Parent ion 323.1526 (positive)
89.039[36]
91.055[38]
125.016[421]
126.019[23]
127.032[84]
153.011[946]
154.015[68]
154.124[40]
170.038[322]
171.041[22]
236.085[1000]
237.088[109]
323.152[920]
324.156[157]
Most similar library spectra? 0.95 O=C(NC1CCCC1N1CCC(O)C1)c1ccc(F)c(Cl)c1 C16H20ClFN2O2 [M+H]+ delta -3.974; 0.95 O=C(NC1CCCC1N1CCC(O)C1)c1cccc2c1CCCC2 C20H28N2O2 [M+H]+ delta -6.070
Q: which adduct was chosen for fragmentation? [M+H]+
Assigned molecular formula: C17H23ClN2O2
What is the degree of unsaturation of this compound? 7
Give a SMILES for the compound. Cc1cc(Cl)ccc1C(=O)NC1CCCC1N1CCC(O)C1
Molecule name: 4-chloro-N-[(1R,2S)-2-(3-hydroxypyrrolidin-1-yl)cyclopentyl]-2-methylbenzamide
Which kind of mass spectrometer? Bruker timsTOF Pro 2
Collision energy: 20/40/60 eV combined
Collision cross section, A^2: 179.4
